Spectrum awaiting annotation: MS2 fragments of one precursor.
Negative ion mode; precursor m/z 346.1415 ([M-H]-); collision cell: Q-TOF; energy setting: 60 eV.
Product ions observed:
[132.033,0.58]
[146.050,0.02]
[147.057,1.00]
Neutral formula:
C17H21N3O5
Please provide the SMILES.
Cn1c(=O)[nH]c2ccc(C(=O)N(CCC(=O)O)CC3CCCO3)cc21
Compound:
3-[1-(3-methyl-2-oxo-2,3-dihydro-1H-1,3-benzodiazol-5-yl)-N-[(oxolan-2-yl)methyl]formamido]propanoic acid
